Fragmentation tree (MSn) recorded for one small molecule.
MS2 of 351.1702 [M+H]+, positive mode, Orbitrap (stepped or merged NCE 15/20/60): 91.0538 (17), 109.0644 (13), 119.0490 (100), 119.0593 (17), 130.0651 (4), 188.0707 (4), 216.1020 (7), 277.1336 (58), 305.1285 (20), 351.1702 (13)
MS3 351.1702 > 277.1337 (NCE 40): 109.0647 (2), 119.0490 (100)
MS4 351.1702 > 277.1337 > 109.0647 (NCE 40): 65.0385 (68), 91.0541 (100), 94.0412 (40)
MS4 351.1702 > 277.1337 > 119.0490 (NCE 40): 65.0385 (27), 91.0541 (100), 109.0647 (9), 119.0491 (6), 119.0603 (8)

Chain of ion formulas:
C21H23N2O3+ -(C3H6O2)-> C18H17N2O+ -(C10H10N2)-> C8H7O+
{"formula": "C21H22N2O3", "name": "ethyl 3-indol-3-yl-2-[(4-methylphenyl)carbonylamino]propanoate", "smiles": "CCOC(=O)C(Cc1c[nH]c2ccccc12)NC(=O)c1ccc(C)cc1"}
